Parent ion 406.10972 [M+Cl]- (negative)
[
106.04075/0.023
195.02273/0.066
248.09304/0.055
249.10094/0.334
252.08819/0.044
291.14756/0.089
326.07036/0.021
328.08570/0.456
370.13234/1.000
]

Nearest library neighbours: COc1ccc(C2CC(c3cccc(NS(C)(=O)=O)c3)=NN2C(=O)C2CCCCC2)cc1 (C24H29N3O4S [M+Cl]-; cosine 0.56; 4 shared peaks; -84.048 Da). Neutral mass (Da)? 371.1416. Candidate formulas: C11H23F5N3O3P (+1.6 ppm), C10H20ClF2N9O2 (+1.8 ppm), C18H21N5O2S (-3.4 ppm), C10H22FN7O5S (+4.3 ppm), C13H19ClFN9O (+4.9 ppm); 39 CHNOPSFCl formulas within 5 ppm. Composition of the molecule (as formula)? C18H21N5O2S. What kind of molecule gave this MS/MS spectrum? Benzene and substituted derivatives / Benzenesulfonyl compounds. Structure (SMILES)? n1ccc(-c2cnc(C)n2C(C)C)nc1Nc1ccc(S(C)(=O)=O)cc1. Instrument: Orbitrap ID-X, MSn scans merged into one pseudo-MS2. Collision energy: merged NCE 15/20/40/60.
